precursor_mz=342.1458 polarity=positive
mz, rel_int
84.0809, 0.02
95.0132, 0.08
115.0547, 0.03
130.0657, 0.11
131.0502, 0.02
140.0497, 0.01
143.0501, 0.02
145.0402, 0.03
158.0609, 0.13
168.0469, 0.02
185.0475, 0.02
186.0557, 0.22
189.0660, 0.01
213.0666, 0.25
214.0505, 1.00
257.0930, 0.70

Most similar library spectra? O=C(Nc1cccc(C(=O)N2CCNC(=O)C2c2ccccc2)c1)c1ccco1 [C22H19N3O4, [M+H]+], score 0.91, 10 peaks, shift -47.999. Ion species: [M+H]+. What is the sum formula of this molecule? C18H19N3O4. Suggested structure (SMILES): CC1(C)C(=O)NCCN1C(=O)c1cccc(NC(=O)c2ccco2)c1. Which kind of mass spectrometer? Bruker timsTOF Pro 2. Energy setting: 40 eV. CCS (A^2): 184.1.
